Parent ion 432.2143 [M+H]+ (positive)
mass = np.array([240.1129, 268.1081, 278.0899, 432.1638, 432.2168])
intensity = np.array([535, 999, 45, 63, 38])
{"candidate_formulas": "C23H25N7O2 (+0.1 ppm), C13H31F2N9OS2 (+2.1 ppm), C28H27F2NO (+2.2 ppm), C17H36Cl2FN5S (+4.1 ppm), C22H30ClN5O2 (-4.1 ppm); 58 CHNOPSFCl formulas within 5 ppm", "formula": "C23H25N7O2", "name": "3-METHYL-5-{1-OXO-1-[4-(PYRIMIDIN-2-YL)PIPERAZIN-1-YL]BUTAN-2-YL}-3H,4H,5H-PYRIDAZINO[4,5-B]INDOL-4-ONE", "smiles": "CCC(C(=O)N1CCN(c2ncccn2)CC1)n1c2ccccc2c2cnn(C)c(=O)c21", "instrument": "Orbitrap ID-X", "collision_energy": "20% (normalized)"}
